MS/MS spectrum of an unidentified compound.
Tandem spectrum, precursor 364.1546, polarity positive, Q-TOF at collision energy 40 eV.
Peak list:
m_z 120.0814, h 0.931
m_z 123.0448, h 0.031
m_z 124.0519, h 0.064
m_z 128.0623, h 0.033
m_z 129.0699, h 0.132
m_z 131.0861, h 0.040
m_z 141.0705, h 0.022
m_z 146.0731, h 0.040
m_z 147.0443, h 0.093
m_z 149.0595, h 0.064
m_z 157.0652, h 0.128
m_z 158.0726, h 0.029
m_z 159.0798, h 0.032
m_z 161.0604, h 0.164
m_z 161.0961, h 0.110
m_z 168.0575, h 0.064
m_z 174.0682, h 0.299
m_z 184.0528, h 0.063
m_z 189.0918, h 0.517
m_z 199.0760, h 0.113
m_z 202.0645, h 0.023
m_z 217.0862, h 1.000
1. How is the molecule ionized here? [M+H-NH3]+
2. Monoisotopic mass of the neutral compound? 380.1736
3. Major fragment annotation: 217.0862 C13H13O3+; 189.0918 C12H13O2+; 120.0814 C8H10N+
4. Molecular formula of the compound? C22H24N2O4
5. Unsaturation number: 12
6. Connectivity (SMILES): c1cc2c(cc1OC)C1(CCO2)CC1C(=O)NC(C)(C(N)=O)c1ccccc1
7. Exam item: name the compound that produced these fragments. 2-{[(2'S,4R)-6-methoxy-2,3-dihydrospiro[1-benzopyran-4,1'-cyclopropan]-2'-yl]formamido}-2-phenylpropanamide
